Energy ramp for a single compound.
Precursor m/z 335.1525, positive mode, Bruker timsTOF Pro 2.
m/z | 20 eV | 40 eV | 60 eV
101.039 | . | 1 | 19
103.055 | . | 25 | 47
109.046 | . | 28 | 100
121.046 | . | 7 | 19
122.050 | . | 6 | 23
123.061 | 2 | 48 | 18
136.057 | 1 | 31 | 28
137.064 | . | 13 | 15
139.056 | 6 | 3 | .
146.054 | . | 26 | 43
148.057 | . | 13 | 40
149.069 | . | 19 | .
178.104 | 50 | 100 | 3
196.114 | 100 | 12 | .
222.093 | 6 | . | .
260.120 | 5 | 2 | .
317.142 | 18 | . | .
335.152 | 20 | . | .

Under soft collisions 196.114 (C11H15FNO+) leads; under hard collisions 109.046 (C7H6F+) leads.
Question: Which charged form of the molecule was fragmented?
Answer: [M+H]+
Question: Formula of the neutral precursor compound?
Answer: C16H19FN4O3
Question: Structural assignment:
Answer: Cc1nonc1CNC(=O)N1CC(C)OC(c2ccc(F)cc2)C1
